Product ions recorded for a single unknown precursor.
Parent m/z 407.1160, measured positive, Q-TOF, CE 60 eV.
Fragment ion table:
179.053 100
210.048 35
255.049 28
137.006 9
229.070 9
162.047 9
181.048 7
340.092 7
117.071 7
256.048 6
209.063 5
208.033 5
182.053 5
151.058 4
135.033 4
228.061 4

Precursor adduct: [M+H]+. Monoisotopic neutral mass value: 406.1075. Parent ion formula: C19H18F3N4OS+. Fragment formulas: 255.049 C10H6F3N4O+, 229.070 C9H8F3N4+, 209.063 C9H7F2N4+, 137.006 C7H5OS+. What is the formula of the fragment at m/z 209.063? C9H7F2N4+. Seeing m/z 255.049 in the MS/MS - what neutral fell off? C9H12S. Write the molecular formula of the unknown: C19H17F3N4OS. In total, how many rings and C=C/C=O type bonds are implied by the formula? 12. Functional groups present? amide, benzene ring, thiophene, trifluoromethyl. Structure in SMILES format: CC1CCc2sc(C(=O)Nc3ccc(-n4cncn4)cc3C(F)(F)F)cc2C1.
